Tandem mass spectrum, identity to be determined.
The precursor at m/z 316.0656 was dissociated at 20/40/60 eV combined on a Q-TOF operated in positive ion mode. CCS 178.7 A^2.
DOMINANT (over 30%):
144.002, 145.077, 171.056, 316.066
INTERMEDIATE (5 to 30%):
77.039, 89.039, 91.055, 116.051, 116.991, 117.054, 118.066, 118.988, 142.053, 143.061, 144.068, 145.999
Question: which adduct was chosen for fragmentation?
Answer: [M+H]+
Question: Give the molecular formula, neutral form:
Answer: C16H11ClFN3O
Question: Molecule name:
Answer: N-(2-chloro-4-fluorophenyl)-4-(1H-pyrazol-1-yl)benzamide
Question: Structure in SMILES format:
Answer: O=C(Nc1ccc(F)cc1Cl)c1ccc(-n2cccn2)cc1
